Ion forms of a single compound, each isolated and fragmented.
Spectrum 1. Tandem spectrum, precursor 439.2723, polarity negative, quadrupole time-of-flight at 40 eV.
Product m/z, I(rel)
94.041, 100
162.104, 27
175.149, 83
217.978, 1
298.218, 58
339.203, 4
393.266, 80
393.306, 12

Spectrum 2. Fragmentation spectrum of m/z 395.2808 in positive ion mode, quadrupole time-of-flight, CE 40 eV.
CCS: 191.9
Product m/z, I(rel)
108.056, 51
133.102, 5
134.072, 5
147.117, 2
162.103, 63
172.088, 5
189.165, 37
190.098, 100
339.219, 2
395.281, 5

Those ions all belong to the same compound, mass 394.2741 from 439.2723 as [M+HCOO]-; 394.2735 from 395.2808 as [M+H]+.
1. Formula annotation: C24H34N4O
2. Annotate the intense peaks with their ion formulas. from the [M+HCOO]- precursor, 393.266 C24H33N4O-, 298.218 C20H28NO-, 175.149 C13H19-, 162.104 C9H12N3-, 94.041 C4H4N3-
3. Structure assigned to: N-[2-(4-tert-butyl-2,6-dimethylphenyl)ethyl]-1-(pyrazin-2-yl)piperidine-4-carboxamide
4. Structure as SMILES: Cc1cc(C(C)(C)C)cc(C)c1CCNC(=O)C1CCN(c2cnccn2)CC1
